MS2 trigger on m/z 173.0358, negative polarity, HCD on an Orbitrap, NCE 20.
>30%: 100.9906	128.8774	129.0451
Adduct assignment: [M-H]-. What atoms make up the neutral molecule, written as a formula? C9H6N2O2. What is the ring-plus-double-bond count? 8.
